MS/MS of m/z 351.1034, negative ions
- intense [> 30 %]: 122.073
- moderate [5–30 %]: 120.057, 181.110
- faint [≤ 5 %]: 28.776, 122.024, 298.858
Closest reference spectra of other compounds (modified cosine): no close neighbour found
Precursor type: [M-H]-
Deduce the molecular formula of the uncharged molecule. C16H18ClFN4O2
Ion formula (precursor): C16H17ClFN4O2-
Name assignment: 2-(2-chloro-4-fluorophenyl)-N-{[(2R,5S)-5-(3-methyl-1H-1,2,4-triazol-5-yl)oxolan-2-yl]methyl}acetamide
Which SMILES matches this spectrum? Cc1n[nH]c(C2CCC(CNC(=O)Cc3ccc(F)cc3Cl)O2)n1
Instrument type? Bruker timsTOF Pro 2
CE: 60 eV
Collision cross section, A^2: 186.4
